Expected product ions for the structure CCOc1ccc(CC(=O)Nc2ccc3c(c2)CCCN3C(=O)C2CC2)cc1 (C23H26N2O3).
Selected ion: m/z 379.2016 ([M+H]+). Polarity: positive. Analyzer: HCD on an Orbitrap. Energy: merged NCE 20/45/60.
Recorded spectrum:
- 69.0332; 9.6
- 107.0489; 42.6
- 121.0758; 6.2
- 135.0803; 22.7
- 147.0915; 6.1
- 148.0993; 5.7
- 149.1072; 9.1
- 161.1072; 17.6
- 189.1022; 6.5
- 217.1337; 18.1
- 311.1753; 10.0
- 379.2010; 100.0
